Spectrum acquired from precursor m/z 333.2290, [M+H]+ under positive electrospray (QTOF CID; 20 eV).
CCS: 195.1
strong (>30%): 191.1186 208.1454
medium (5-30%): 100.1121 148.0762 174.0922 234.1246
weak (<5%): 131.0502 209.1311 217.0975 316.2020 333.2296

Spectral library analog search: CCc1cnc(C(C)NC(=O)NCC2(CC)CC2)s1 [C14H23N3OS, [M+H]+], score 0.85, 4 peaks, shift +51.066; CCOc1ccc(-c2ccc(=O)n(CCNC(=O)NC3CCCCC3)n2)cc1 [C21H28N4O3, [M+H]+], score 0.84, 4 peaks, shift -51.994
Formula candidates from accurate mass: C18H28N4O2 (+1.5 ppm), C16H33N2O3P (-3.5 ppm), C14H24N10 (+9.6 ppm); 15 CHNOPSFCl formulas within 10 ppm
Based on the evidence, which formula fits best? C18H28N4O2
Which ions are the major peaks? 234.1246 C12H16N3O2+; 208.1454 C11H18N3O+; 191.1186 C11H15N2O+; 174.0922 C11H12NO+; 148.0762 C9H10NO+
Propose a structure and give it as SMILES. CC(N)c1ccc(C(=O)NCCNC(=O)NC2CCCCC2)cc1
